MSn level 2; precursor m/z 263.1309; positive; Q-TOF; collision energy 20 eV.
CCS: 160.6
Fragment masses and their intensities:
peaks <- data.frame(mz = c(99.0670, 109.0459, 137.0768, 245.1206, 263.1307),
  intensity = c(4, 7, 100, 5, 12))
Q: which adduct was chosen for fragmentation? [M+H]+. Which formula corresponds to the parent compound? C13H15FN4O. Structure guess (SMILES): CC(C)(C(=O)NCc1nnc[nH]1)c1ccccc1F.
